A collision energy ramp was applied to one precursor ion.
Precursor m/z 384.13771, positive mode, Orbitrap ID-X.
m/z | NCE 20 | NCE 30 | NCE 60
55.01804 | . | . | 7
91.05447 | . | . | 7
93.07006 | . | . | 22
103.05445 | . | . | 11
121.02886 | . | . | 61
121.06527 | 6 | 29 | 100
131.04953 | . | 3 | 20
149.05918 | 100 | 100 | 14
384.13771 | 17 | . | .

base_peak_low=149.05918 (C9H9O2+); base_peak_high=121.06527 (C8H9O+)
ADDUCT: [M+H]+
FRAGMENTS: 149.05918 C9H9O2+, 131.04953 C9H7O+, 121.06527 C8H9O+, 121.02886 C7H5O2+, 103.05445 C8H7+, 93.07006 C7H9+
FORMULA: C20H21N3O3S
SMILES: CCOc1ccccc1C(=O)N1CCC(c2nnc(-c3ccsc3)o2)CC1
